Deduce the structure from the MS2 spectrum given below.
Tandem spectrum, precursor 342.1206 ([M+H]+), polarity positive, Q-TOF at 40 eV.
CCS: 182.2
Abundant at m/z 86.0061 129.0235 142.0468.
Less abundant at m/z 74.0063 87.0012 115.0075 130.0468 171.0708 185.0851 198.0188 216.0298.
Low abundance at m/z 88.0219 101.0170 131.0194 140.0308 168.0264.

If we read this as [M+H]+, the neutral should be 342.1206 - 1.0073 = 341.1133 Da.
Elemental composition C14H17F2N5OS (+3.3 ppm, RDBE 8), picked from 61 formulas within 10 ppm.
MS2 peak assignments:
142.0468 C7H6F2N+, loss of C7H12N4OS
130.0468 C6H6F2N+, loss of C8H12N4OS
129.0235 C3H5N4S+, loss of C11H13F2NO
86.0061 C3H4NS+, loss of C11H14F2N4O
74.0063 C2H4NS+, loss of C12H14F2N4O
Substructures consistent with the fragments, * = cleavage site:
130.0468 *Nc1ccc(F)c(F)c1
Output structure C(SCc1nnnn1CCCC)C(=O)Nc1ccc(F)c(F)c1, formula C14H17F2N5OS.
